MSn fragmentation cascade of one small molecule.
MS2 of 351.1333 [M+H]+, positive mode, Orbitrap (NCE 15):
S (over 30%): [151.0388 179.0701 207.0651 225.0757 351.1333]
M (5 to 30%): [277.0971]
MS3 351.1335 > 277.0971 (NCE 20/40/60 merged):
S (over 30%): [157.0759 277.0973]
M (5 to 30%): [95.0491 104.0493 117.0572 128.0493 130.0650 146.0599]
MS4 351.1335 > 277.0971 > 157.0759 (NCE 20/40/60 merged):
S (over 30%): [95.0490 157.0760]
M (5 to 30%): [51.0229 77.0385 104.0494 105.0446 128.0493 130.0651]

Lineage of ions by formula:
C20H19N2O4+ -(C3H6O2)-> C17H13N2O2+ -(C7H4O2)-> C10H9N2+
Question: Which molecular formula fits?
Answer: C20H18N2O4
Question: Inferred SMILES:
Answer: CCOC(=O)COc1ccccc1C(=O)c1cnn(-c2ccccc2)c1
